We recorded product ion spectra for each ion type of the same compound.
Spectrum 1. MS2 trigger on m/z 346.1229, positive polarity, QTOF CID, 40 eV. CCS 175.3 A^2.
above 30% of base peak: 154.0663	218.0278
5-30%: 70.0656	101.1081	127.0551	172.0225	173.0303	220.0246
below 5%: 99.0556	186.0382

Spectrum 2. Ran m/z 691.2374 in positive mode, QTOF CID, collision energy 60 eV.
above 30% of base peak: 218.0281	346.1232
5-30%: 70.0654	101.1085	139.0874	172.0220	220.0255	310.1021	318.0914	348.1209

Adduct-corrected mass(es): 345.1156 from 346.1229 as [M+H]+; 345.1151 from 691.2374 as [2M+H]+.
1. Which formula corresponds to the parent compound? C17H19N3O3S
2. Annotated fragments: from the [M+H]+ precursor, 218.0278 C11H8NO2S+; 173.0303 C10H7NS+; 172.0225 C10H6NS+; 154.0663 C11H8N+; 127.0551 C10H7+
3. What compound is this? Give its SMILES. CNC1CCN(C(=O)CN2c3cccc4cccc(c34)S2(=O)=O)C1
